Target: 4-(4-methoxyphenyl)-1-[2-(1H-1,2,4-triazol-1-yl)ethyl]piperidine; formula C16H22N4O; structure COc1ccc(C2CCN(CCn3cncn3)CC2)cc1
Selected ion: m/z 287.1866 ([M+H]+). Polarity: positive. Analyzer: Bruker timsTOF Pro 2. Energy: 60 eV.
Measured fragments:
77.039, 20 (C6H5+)
79.054, 15 (C6H7+)
84.081, 10 (C5H10N+)
89.039, 7 (C7H5+)
90.047, 17 (C7H6+)
91.054, 25 (C7H7+)
103.054, 25 (C8H7+)
105.070, 12 (C8H9+)
115.054, 8 (C9H7+)
118.042, 33 (C6H4N3+)
121.065, 31 (C8H9O+)
128.062, 7 (C10H8+)
131.049, 19 (C9H7O+)
133.065, 100 (C9H9O+)
145.065, 9 (C10H9O+)
146.073, 9 (C8H8N3+)
Collision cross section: 173.6
